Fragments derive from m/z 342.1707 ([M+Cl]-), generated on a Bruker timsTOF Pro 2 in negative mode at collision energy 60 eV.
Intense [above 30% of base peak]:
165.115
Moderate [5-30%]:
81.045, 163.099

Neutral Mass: 307.2008
Precursor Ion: C15H25ClN5O2-
Fragments: 165.115 C8H13N4-, 163.099 C8H11N4-, 81.045 C4H5N2-
Formula: C15H25N5O2
Rdbe: 6
Groups: methoxy, tertiary amine, urea, piperazine, imidazole
Smiles: COC1(CNC(=O)N2CCN(C)C(c3ncc[nH]3)C2)CCC1
